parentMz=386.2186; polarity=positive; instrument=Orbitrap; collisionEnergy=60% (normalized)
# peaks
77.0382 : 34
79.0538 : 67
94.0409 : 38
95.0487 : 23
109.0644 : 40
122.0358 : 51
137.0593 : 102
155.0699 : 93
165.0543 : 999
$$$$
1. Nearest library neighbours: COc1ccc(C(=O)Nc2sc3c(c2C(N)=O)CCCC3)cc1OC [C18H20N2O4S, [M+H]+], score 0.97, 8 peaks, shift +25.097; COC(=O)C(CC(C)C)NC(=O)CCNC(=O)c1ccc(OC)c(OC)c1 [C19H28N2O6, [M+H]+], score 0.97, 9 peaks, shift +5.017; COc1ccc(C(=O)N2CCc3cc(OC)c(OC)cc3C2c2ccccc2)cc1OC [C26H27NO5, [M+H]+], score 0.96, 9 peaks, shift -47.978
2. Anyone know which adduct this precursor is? [M+H]+
3. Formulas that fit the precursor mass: C20H27N5O3 (-0.2 ppm), C18H29F2N5S (+0.4 ppm), C11H29FN9O3P (-0.5 ppm), C20H35NO2S2 (+1.0 ppm), C17H36FNO3S2 (-1.9 ppm); 25 CHNOPSFCl formulas within 5 ppm
4. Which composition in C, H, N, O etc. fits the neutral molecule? C20H27N5O3
5. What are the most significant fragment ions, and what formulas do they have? 165.0543 C9H9O3+; 137.0593 C8H9O2+; 109.0644 C7H9O+; 79.0538 C6H7+; 77.0382 C6H5+
6. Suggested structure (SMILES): CCNc1cc(C)nc(N2CCN(C(=O)c3ccc(OC)c(OC)c3)CC2)n1
